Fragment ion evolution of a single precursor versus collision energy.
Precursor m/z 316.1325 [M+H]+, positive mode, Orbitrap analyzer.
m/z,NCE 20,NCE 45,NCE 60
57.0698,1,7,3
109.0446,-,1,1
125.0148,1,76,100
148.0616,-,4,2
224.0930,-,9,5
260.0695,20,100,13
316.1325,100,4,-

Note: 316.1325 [C16H19ClN5+] is the top peak at low CE, replaced by 125.0148 [C7H6Cl+] once the energy is high.
1. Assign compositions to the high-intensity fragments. 260.0695 C12H11ClN5+; 125.0148 C7H6Cl+
2. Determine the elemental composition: C16H18ClN5
3. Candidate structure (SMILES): CCC(C)Nc1ncnc2c1cnn2Cc1ccc(Cl)cc1
